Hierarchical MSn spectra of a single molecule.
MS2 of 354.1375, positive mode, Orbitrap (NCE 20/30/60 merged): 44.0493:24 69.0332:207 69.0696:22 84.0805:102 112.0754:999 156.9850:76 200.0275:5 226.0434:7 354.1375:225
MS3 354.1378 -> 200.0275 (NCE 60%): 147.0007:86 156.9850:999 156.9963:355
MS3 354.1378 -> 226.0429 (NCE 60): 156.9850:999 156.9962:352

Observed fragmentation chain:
C17H22ClFN3O2+ -(C8H14N2O)-> C9H8ClFNO+
C17H22ClFN3O2+ -(C6H12N2O)-> C11H10ClFNO+
adduct: [M+H]+
formula: C17H21ClFN3O2
smiles: O=C1CCCN1CCN1CCN(C(=O)c2ccc(Cl)cc2F)CC1
